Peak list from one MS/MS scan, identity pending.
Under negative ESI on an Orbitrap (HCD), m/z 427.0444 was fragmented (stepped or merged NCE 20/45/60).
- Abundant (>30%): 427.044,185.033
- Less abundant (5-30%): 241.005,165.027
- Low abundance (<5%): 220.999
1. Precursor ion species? [M-H]-
2. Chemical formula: C18H10F6N4S
3. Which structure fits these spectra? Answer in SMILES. FC(F)(F)c1ccc(Nc2nc(-c3c(C(F)(F)F)nc4ccccn34)cs2)cc1
4. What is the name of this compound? Antitumor Compound 1
